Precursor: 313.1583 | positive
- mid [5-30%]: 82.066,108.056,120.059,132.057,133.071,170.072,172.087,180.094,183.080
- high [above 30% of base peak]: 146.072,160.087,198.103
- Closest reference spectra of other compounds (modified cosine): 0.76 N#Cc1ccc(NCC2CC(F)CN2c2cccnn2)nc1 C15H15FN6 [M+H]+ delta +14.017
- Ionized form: [M+H]+
- Formulas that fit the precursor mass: C10H25ClN6OS (+3.6 ppm), C16H17FN6 (+3.7 ppm), C20H21FO2 (-4.9 ppm), C17H22F2O3 (-8.6 ppm); 36 CHNOPSFCl formulas within 10 ppm
- Neutral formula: C16H17FN6
- What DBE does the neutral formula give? 11
- Output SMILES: CN(CC1CC(F)CN1c1ccncn1)c1ccc(C#N)cn1
- MS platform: Bruker timsTOF Pro 2
- Which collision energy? 40 eV
